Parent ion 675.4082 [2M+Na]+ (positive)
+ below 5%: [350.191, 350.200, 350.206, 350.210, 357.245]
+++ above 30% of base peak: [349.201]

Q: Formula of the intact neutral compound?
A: C19H26N4O
Q: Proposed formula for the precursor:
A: C38H52N8NaO2+
Q: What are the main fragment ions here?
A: 349.201 C19H26N4NaO+
Q: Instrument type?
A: Bruker timsTOF Pro 2
Q: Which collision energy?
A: 20 eV
Q: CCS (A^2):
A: 257.8
